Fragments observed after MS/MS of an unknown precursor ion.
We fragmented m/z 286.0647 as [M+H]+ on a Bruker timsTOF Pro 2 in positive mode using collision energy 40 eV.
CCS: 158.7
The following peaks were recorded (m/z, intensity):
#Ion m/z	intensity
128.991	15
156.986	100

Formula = C13H13ClFNO3
Smiles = CC1(C(=O)O)CCN(C(=O)c2ccc(Cl)cc2F)C1
